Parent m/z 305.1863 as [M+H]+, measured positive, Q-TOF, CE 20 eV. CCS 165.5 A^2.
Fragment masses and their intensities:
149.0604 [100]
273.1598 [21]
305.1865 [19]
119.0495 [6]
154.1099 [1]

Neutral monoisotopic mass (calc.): 304.1787. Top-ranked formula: C17H24N2O3. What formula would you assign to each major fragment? 273.1598 C16H21N2O2+, 149.0604 C9H9O2+, 119.0495 C8H7O+. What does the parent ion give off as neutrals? CH4O (methanol) to 273.1598. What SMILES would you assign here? COCc1ccccc1C(=O)N1CCN(C2CCOC2)CC1.
